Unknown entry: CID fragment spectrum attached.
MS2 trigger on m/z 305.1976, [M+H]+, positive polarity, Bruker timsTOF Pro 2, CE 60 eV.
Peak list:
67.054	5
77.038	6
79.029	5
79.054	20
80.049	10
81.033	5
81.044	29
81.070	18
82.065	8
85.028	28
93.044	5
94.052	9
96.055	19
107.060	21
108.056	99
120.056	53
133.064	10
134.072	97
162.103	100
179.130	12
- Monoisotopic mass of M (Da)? 304.1899
- PRECURSOR_FORMULA: C16H25N4O2+
- MS2 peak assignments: 162.103 C9H12N3+, 134.072 C7H8N3+, 120.056 C6H6N3+, 108.056 C5H6N3+, 81.044 C4H5N2+
- Looking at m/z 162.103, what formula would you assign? C9H12N3+
- What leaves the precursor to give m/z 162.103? C7H13NO2
- Proposed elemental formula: C16H24N4O2
- Note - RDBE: 7
- Can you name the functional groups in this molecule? amide, aniline nitrogen, piperidine
- Structure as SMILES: C1CCN(c2cccnn2)CC1NC(=O)CCC1CCCO1
- Any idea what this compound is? 3-(oxolan-2-yl)-N-[1-(pyridazin-3-yl)piperidin-3-yl]propanamide
